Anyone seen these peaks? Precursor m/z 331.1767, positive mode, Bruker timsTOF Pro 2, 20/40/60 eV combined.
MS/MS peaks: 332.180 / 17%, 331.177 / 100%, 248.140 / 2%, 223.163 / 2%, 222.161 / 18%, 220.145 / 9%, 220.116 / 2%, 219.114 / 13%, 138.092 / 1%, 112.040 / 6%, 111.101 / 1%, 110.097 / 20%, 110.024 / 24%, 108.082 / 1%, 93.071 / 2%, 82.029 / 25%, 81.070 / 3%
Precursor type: [M+H]+. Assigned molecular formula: C17H22N4O3. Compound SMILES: C1CCC2(c3nc(C(C)C)no3)CN(C(=O)c3conc3C)CC12.
